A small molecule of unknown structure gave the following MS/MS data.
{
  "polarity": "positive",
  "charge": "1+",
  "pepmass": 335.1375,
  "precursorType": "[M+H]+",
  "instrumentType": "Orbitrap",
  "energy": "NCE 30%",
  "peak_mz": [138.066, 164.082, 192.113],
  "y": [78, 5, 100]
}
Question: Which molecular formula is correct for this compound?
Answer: C15H19ClN6O
Question: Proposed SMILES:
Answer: CN(c1ncc(Cl)cn1)C1CCN(c2nccn(C)c2=O)CC1
